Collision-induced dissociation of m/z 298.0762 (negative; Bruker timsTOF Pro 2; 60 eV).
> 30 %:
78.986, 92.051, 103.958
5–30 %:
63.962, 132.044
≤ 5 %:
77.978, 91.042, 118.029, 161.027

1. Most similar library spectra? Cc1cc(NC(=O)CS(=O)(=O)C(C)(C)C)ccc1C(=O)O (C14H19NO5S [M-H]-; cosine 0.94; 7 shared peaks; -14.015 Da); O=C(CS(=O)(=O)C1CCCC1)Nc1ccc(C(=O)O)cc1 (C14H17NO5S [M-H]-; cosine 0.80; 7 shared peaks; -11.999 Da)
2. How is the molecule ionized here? [M-H]-
3. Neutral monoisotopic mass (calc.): 299.0827
4. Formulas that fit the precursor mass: C14H19ClNO2P (-2.4 ppm), C13H17NO5S (+2.5 ppm), C14H10FN5O2 (+5.4 ppm), C11H14FN5O2S (-5.8 ppm); 37 CHNOPSFCl formulas within 10 ppm
5. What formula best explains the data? C13H17NO5S
6. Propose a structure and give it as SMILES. CC(C)(C)S(=O)(=O)CC(=O)Nc1cccc(C(=O)O)c1
